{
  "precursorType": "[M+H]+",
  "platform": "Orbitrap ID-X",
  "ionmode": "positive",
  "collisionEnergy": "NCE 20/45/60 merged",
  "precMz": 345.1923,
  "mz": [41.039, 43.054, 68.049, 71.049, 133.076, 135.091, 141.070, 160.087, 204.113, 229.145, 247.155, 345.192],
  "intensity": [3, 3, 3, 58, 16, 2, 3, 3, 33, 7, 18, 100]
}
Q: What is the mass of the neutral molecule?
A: 344.1848
Q: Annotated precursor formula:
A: C18H25N4O3+
Q: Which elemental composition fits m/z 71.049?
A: C4H7O+
Q: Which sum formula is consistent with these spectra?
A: C18H24N4O3
Q: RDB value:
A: 9
Q: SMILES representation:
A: Cc1cc(C(=O)N2CCN(C(=O)C3CCCO3)CC2)nc(C2CC2)n1
